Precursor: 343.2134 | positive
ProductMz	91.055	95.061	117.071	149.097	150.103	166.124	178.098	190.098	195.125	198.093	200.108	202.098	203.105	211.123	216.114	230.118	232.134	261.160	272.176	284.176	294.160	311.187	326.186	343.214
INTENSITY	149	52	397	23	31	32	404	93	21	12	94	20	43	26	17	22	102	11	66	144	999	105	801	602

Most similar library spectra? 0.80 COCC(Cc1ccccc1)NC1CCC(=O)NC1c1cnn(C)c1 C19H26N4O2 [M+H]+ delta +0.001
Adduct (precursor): [M+H]+
Anyone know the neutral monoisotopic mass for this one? 342.2056
Determine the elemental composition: C19H26N4O2
What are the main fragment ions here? 326.186 C19H24N3O2+; 294.160 C18H20N3O+; 178.098 C9H12N3O+
Which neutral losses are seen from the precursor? H3N (ammonia) to 326.186
Any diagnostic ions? 91.055 = benzyl/tropylium
SMILES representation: c1cc(C2NC(=O)CCC2NC(COC)Cc2ccccc2)n(C)n1
Instrument: Bruker timsTOF Pro 2
Energy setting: 20 eV
Collision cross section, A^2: 179.7
